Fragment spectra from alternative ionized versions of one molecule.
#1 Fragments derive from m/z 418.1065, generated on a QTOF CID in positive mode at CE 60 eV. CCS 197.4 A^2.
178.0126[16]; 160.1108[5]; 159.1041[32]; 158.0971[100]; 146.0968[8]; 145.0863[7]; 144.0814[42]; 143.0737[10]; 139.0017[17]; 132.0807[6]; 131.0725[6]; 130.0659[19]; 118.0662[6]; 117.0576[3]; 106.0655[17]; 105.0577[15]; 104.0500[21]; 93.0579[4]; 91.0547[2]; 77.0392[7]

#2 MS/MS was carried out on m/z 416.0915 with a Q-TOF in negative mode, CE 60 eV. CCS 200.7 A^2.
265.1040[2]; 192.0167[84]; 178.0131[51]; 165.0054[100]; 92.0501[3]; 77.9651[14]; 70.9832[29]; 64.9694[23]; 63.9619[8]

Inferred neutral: 417.0992 from 418.1065 as [M+H]+; 417.0988 from 416.0915 as [M-H]-
1. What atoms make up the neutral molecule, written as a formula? C20H20FN3O2S2
2. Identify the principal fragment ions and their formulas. from the [M-H]- precursor, 178.0131 C9H5FNS-; 77.9651 NO2S-; 70.9832 C2HNS-; 64.9694 HO2S-; 63.9619 O2S-
3. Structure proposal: O=S(=O)(NCC1CCN(c2ccccc2)C1)c1csc(-c2ccc(F)cc2)n1
